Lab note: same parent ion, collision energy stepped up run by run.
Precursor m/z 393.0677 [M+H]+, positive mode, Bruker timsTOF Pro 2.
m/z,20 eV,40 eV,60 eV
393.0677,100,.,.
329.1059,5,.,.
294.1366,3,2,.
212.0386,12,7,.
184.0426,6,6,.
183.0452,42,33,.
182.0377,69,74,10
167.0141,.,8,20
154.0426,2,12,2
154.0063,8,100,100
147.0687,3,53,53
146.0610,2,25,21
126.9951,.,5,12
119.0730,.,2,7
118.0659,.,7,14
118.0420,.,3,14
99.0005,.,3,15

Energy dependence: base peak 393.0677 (C18H18ClN2O4S+) at low CE -> 154.0063 (C7H5ClNO+) at high CE.
1. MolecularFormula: C18H17ClN2O4S
2. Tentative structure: CC1CN(S(=O)(=O)c2ccc3c(c2)C(=O)NCC3)c2cccc(Cl)c2O1
